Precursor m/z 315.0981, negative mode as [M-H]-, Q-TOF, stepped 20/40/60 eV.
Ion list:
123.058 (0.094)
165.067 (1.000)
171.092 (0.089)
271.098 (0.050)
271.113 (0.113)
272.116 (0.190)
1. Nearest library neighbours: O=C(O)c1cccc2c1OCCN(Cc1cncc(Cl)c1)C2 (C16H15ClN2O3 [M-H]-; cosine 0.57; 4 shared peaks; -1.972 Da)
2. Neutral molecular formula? C16H16N2O5
3. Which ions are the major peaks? 271.113 C15H15N2O3-, 123.058 C6H7N2O-
4. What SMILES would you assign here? Cc1nc(C(=O)N2CCOc3ccccc3C2C(=O)O)c(C)o1
